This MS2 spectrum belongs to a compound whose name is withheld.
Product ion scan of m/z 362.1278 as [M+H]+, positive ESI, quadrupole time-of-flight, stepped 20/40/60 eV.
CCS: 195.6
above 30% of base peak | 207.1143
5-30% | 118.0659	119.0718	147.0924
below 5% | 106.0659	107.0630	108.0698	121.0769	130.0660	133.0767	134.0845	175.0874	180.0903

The [M+H]+ assignment implies a neutral mass of 362.1278 - 1.0073 = 361.1205 Da.
The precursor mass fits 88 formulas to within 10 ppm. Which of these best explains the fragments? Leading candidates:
C16H19N5O3S -0.9 ppm, 100%
C10H18F3N5O6 -1.1 ppm, 100%
C18H20ClN3O3 +3.3 ppm, 100%
Candidates C18H20ClN3O3 and C16H19N5O3S share identical fragment coverage; final call C18H20ClN3O3 (+3.3 ppm, RDBE 10).
Fragment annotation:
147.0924 C9H11N2+, loss of C9H10ClNO3
134.0845 C8H10N2+, loss of C10H11ClNO3
118.0659 C8H8N+, loss of C10H13ClN2O3
The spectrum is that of N-(2-chlorophenyl)-2-{[4-(2-methoxyacetamido)phenyl]amino}propanamide, C18H20ClN3O3, SMILES COCC(=O)Nc1ccc(NC(C)C(=O)Nc2ccccc2Cl)cc1.
The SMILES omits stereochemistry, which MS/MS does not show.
